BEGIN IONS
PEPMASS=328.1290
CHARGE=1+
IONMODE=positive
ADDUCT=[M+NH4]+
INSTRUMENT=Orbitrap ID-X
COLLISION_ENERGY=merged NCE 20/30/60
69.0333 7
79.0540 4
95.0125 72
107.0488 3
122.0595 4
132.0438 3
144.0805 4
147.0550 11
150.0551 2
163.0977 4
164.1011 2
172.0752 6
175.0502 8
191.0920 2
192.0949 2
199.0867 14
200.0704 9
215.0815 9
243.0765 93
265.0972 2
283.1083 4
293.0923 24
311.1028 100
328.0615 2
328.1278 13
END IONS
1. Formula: C17H14N2O4
2. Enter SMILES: Cc1ccc(NC(=O)c2ccco2)cc1NC(=O)c1ccco1
3. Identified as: N-[5-(2-furoylamino)-2-methylphenyl]-2-furamide
